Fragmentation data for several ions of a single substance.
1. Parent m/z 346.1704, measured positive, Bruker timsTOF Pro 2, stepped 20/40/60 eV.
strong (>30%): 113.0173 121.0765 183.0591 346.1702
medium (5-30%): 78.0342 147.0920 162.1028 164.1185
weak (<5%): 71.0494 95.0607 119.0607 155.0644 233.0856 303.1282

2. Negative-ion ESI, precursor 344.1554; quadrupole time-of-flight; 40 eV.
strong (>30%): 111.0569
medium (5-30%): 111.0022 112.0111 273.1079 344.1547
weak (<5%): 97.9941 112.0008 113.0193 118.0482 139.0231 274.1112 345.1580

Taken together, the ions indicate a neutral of 345.1631 from 346.1704 as [M+H]+; 345.1627 from 344.1554 as [M-H]-.
Molecular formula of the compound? C17H23N5OS. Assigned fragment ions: from the [M+H]+ precursor, 183.0591 C8H11N2OS+; 164.1185 C9H14N3+; 147.0920 C9H11N2+; 121.0765 C7H9N2+; 113.0173 C4H5N2S+. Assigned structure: N(C(=O)C(C)C)c1nc(CN2CCN(c3ccccn3)CC2)cs1. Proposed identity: 2-methyl-N-(4-{[4-(pyridin-2-yl)piperazin-1-yl]methyl}-1,3-thiazol-2-yl)propanamide.
